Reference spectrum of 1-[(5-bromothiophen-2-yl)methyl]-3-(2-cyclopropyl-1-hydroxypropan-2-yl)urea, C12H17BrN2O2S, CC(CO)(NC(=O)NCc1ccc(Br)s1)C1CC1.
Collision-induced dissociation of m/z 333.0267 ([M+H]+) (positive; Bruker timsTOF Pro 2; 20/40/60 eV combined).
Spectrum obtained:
73.0399 (0.24) / 79.0544 (0.11) / 81.0701 (0.45) / 96.0031 (0.42) / 174.9218 (1.00)
234.9540 (0.32)
Collision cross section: 164.3
